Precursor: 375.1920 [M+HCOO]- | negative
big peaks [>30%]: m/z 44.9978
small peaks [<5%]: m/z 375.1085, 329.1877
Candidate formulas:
C9H24F2N8O3 (-0.4 ppm), C19H26N2O3 (-1.7 ppm), C12H23FN8O2 (+3.0 ppm), C19H29ClF2 (+3.7 ppm), C14H29F3N2OS (-4.5 ppm); 14 CHNOPSFCl formulas within 5 ppm
Formula:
C19H26N2O3
Q: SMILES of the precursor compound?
c1(N2CC(CNC(=O)C3CCCCC3)CC2=O)ccc(OC)cc1
MS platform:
Orbitrap ID-X
CE:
15% (normalized)
